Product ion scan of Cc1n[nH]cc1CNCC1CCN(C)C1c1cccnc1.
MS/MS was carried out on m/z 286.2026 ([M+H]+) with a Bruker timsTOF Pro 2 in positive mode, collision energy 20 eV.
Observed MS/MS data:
85.0650, 23; 95.0606, 239; 163.1231, 185; 192.1500, 1000; 205.1441, 28; 255.1611, 34; 286.2033, 113
CCS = 166.2
